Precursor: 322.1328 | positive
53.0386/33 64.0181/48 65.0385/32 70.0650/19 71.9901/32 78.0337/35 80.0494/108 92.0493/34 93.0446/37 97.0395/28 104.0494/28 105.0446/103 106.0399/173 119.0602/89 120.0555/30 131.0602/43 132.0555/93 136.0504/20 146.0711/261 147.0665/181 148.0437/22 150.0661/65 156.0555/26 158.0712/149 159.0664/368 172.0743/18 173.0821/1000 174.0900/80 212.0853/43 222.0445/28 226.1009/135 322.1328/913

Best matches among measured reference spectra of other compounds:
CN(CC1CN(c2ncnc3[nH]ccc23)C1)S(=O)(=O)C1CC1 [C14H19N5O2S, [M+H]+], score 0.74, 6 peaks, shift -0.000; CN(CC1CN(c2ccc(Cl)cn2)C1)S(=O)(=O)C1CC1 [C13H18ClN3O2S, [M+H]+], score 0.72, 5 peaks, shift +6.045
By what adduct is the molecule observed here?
[M+H]+
Based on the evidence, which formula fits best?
C14H19N5O2S
Annotate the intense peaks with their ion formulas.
173.0821 C9H9N4+; 159.0664 C8H7N4+; 158.0712 C9H8N3+; 147.0665 C7H7N4+; 146.0711 C8H8N3+
Double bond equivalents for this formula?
8
Instrument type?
Orbitrap ID-X, MSn scans merged into one pseudo-MS2
Which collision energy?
merged NCE 20/30/40/45/60
